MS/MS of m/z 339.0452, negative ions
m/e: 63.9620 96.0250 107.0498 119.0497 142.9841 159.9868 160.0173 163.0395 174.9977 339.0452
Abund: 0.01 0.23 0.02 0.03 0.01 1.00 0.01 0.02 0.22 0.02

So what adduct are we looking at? [M-H]-
Exact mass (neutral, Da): 340.0529
Which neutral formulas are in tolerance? C16H10FN4O2P (-0.2 ppm), C14H13FN2O5S (-1.3 ppm), C15H6F2N6O2 (+1.3 ppm), C9H16F3O8P (-3.0 ppm); 58 CHNOPSFCl formulas within 5 ppm
What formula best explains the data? C14H13FN2O5S
Propose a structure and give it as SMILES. c1cc(O)ccc1CC(NS(=O)(=O)c1cncc(F)c1)C(=O)O
MS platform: Orbitrap ID-X
CE: 30% (normalized)
